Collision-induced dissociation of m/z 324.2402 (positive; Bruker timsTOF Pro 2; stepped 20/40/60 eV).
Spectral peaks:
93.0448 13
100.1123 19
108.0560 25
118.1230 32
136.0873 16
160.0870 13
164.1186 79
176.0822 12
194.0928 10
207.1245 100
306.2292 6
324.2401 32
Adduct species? [M+H]+. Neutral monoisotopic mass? 323.2321. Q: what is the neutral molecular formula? C16H29N5O2. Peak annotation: 207.1245 C10H15N4O+; 164.1186 C9H14N3+; 160.0870 C9H10N3+; 136.0873 C7H10N3+; 118.1230 C6H16NO+; 108.0560 C5H6N3+; 100.1123 C6H14N+; 93.0448 C5H5N2+. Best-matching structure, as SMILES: CCN(CC(C)(C)O)C(=O)NC1CCCN(c2cnn(C)c2)C1.
